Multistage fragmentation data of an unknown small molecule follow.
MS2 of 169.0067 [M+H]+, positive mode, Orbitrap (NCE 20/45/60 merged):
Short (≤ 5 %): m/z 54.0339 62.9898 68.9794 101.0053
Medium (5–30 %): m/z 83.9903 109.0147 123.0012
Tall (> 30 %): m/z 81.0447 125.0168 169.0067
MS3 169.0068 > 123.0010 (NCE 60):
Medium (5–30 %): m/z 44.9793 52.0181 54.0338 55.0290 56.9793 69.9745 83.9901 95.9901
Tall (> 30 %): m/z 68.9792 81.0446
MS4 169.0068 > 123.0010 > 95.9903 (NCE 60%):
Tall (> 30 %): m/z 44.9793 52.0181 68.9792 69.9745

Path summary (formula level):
C6H5N2O2S+ -(CH2O2)-> C5H3N2S+ -(CHN)-> C4H2NS+
FORMULA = C6H4N2O2S
SMILES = O=C(O)c1csc2nccn12
